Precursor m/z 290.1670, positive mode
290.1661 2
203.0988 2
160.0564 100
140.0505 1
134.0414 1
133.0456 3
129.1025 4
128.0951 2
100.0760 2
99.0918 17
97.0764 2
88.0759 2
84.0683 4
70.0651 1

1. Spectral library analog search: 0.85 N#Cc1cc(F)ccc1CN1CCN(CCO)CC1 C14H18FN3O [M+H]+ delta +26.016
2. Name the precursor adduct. [M+H]+
3. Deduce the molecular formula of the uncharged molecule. C16H20FN3O
4. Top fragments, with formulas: 160.0564 C10H7FN+, 99.0918 C5H11N2+, 84.0683 C4H8N2+
5. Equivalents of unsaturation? 8
6. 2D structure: N1(CCO)CCN(Cc2cc(F)cc3cccnc23)CC1
7. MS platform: Bruker timsTOF Pro 2
8. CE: 40 eV
9. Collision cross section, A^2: 165.1
